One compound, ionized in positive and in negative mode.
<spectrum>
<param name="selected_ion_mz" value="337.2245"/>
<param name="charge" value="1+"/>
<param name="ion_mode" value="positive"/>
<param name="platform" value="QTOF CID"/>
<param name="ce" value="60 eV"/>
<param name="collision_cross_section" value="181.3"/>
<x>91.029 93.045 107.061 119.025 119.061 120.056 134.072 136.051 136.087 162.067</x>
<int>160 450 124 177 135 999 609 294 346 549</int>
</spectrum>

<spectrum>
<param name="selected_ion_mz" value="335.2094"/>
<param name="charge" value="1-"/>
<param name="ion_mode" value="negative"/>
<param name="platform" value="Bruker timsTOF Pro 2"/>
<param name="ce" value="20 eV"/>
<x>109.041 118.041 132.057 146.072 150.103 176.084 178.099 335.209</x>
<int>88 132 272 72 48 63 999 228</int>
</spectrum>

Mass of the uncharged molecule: 336.2172 from 337.2245 as [M+H]+, 336.2167 from 335.2094 as [M-H]-.
1. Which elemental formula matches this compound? C17H28N4O3
2. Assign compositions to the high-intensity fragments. from the [M-H]- precursor, 178.099 C9H12N3O-, 146.072 C8H8N3-, 132.057 C7H6N3-, 118.041 C6H4N3-, 109.041 C5H5N2O-
3. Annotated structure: CCOCC(NC(=O)Nc1cccnc1N1CCOCC1)C(C)C
